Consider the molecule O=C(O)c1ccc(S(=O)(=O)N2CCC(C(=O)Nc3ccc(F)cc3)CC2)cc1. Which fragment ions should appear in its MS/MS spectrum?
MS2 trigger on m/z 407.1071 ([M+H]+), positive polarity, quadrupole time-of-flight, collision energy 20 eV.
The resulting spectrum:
peak_mz      int          assignment
407.107      13           C19H20FN2O5S+
389.098      3            C19H18FN2O4S+
298.057      5
296.059      58           C13H14NO5S+
270.063      8
268.064      100          C12H14NO4S+
214.017      19           C8H8NO4S+
112.056      3            C6H7FN+
Ion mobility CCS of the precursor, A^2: 193.8
